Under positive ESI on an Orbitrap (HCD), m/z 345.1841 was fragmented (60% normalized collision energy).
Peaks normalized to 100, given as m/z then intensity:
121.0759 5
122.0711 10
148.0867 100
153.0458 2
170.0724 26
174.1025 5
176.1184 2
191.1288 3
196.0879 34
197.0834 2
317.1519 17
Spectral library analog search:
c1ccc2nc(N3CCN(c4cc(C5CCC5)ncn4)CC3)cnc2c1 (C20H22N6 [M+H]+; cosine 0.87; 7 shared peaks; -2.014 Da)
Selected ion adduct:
[M+H]+
Candidate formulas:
C14H30FO6P (+1.2 ppm), C17H21FN6O (+2.1 ppm), C10H29N6O3PS (+2.5 ppm), C9H25FN8O3S (+4.0 ppm), C22H23F3 (+4.8 ppm); 26 CHNOPSFCl formulas within 5 ppm
From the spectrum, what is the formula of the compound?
C17H21FN6O
Which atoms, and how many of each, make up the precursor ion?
C17H22FN6O+
Inferred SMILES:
Cc1nc(N2CCN(c3cc(C4CCC4)ncn3)CC2)[nH]c(=O)c1F
